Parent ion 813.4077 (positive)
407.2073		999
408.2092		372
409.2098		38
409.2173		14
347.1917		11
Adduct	[2M+H]+
Formula	C23H26N4O3
Instrument	Bruker timsTOF Pro 2
Collision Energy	20 eV
Ccs	272.4
